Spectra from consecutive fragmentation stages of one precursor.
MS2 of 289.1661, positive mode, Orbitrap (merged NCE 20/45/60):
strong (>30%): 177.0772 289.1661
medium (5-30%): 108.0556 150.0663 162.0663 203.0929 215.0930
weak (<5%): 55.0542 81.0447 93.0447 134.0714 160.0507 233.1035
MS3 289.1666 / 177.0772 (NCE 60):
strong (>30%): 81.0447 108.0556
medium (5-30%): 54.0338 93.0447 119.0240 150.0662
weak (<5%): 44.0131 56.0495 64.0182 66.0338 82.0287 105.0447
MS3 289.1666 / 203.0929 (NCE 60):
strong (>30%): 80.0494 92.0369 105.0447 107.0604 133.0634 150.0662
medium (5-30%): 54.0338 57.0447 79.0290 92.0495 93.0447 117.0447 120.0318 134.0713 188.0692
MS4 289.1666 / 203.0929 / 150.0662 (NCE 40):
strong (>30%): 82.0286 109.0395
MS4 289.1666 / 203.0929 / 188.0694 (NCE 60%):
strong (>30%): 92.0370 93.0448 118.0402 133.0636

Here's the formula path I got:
C15H21N4O2+, minus C7H12O gives C8H9N4O+
C15H21N4O2+, minus C5H10O gives C10H11N4O+, minus C3H3N gives C7H8N3O+
C15H21N4O2+, minus C5H10O gives C10H11N4O+, minus CH3 gives C9H8N4O+
Adduct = [M+H]+
Formula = C15H20N4O2
Smiles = Cc1nnc2ccc(C(=O)NC3CCOC(C)(C)C3)cn12
